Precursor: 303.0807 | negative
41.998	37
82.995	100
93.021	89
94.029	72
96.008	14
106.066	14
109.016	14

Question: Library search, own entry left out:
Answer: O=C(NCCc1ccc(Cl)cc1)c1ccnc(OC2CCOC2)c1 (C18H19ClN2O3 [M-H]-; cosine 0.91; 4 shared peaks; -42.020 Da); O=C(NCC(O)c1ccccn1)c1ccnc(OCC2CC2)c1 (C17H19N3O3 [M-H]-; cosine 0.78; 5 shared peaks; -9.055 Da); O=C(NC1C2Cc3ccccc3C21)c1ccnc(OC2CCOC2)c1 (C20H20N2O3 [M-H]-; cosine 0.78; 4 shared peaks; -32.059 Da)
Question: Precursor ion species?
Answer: [M-H]-
Question: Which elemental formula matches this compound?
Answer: C15H16N2O3S
Question: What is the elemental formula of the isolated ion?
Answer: C15H15N2O3S-
Question: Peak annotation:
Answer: 106.066 C7H8N-; 94.029 C5H4NO-; 93.021 C5H3NO-; 82.995 C4H3S-; 41.998 CNO-
Question: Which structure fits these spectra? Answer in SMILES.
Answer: C1OCCC1Oc1cc(C(=O)NCc2cccs2)ccn1
Question: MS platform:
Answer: Orbitrap ID-X
Question: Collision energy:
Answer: NCE 60
